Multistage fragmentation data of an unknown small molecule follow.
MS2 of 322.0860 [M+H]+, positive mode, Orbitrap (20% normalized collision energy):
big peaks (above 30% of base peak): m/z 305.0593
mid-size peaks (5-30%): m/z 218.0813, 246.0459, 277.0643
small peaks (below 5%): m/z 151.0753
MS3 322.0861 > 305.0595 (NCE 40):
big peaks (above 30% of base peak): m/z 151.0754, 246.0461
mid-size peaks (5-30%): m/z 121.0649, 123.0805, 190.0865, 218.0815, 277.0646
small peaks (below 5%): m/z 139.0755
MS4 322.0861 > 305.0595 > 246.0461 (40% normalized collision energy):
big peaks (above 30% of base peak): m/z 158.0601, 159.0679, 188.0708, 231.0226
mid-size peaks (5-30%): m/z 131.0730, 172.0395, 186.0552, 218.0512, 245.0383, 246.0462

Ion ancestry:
C14H16N3O4S+ -(H3N)-> C14H13N2O4S+ -(C2H3O2)-> C12H10N2O2S+
What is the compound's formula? C14H15N3O4S. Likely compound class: Diazines / Pyrimidines and pyrimidine derivatives. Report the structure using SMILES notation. c1(-c2cc(=O)[nH]c(=S)n2CC(N)=O)cc(OC)ccc1OC.
